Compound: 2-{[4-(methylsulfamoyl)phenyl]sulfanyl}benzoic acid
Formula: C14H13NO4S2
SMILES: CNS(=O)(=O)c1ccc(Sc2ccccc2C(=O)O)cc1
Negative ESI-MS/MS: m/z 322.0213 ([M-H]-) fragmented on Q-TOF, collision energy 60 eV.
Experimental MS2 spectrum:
# Mass  Intensity  assignment
201.9998  14  C7H8NO2S2-
198.0387  3
184.0362  8  C12H8S-
183.0269  5  C12H7S-
171.9672  7  C6H4O2S2-
136.0219  5
133.0127  12
123.9981  100  C6H4OS-
123.0126  4
108.0220  14
108.0036  74  C6H4S-
107.0387  4
93.9956  3  CH4NO2S-
93.0345  29  C6H5O-
92.0261  41  C6H4O-
CCS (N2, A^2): 172.7
